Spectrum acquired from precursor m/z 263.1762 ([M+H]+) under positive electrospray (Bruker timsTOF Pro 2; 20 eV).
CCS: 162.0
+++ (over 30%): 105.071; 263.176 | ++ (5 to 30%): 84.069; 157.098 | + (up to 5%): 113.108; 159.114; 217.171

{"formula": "C15H22N2O2", "smiles": "c1(CN2CCN(C(C)C(=O)O)CC2)ccccc1C", "name": "2-{4-[(2-methylphenyl)methyl]piperazin-1-yl}propanoic acid"}
